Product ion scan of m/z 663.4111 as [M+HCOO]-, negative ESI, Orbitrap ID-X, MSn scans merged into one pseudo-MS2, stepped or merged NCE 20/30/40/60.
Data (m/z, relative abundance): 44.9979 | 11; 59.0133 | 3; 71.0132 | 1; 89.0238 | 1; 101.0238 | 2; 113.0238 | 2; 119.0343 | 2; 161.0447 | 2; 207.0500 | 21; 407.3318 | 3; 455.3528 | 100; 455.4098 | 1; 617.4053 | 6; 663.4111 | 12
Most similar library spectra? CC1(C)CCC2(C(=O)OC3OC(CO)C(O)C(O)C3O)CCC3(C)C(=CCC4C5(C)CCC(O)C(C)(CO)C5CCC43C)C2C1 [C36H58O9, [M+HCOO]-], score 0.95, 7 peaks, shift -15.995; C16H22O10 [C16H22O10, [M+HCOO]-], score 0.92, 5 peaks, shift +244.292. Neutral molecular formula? C36H58O8. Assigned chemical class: Prenol lipids. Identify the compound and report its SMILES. CC1(C)CCC2(C(=O)OC3OC(CO)C(O)C(O)C3O)CCC3(C)C(=CCC4C5(C)CCC(O)C(C)(C)C5CCC43C)C2C1.
